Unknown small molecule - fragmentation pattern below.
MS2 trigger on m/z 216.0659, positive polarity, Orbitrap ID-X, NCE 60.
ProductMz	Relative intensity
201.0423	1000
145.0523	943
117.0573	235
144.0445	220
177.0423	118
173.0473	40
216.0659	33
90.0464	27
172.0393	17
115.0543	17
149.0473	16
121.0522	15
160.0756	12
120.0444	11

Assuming [M+H]+, what neutral mass results? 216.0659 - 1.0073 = 215.0586 Da.
How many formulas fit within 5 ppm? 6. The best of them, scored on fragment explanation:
C12H9NO3 +1.8 ppm, 100%
C7H12F3NOS -2.5 ppm, 4%
C10H11F2NS +2.8 ppm, 52%
C9H10FNO4 -3.5 ppm, 11%
Peak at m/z 173.0473: consistent with C10H7NO2+ from C12H9NO3, impossible for C10H11F2NS.
Fragments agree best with C12H9NO3, which has 9 rings plus double bonds and a +1.8 ppm error.
Consistent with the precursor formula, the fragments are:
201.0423 C11H7NO3+, loss of a methyl radical (CH3)
173.0473 C10H7NO2+, loss of C2H3O
Parts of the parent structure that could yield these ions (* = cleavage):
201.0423 *Oc1c2ccoc2nc2c(O)cccc12
What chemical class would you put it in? Furanoquinolines
Organism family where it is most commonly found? Rutaceae
The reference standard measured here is Robustine, C12H9NO3, COc1c2ccoc2nc2c(O)cccc12.
